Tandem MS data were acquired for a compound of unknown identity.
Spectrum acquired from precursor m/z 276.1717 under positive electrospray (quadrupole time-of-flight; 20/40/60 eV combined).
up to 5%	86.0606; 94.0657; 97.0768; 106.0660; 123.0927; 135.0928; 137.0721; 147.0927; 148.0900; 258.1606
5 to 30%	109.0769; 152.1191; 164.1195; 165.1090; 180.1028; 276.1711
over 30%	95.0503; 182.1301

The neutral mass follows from [M+H]+ as 276.1717 - 1.0073 = 275.1644 Da.
Neutral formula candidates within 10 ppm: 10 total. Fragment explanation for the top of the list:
C12H22FN3O3 -0.3 ppm, 76%
C15H21N3O2 +3.8 ppm, 96%
C12H25N3O2S -8.4 ppm, 76%
C10H19F2N7 -9.4 ppm, 25%
C8H18FN9O +9.4 ppm, 93%
Alternative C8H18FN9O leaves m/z 180.1028 unexplained; C15H21N3O2 annotates it as C10H14NO2+.
Top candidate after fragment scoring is C15H21N3O2 at +3.8 ppm with RDBE 7.
Product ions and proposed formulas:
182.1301 C9H16N3O+, loss of C6H6O
180.1028 C10H14NO2+, loss of C5H8N2
164.1195 C9H14N3+, loss of C6H8O2
152.1191 C8H14N3+, loss of C7H8O2
109.0769 C6H9N2+, loss of C9H13NO2
97.0768 C5H9N2+, loss of C10H13NO2
95.0503 C6H7O+, loss of C9H15N3O
Substructure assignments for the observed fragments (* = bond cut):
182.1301 *NC1CCOC1c1cn(C)nc1C
180.1028 *C1OCCC1NC(=O)C=C1CCC1
109.0769 *C(*)c1cn(C)nc1C
97.0768 *c1cn(C)nc1C
All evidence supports C15H21N3O2 with the connectivity Cc1nn(C)cc1C1OCCC1NC(=O)C=C1CCC1.
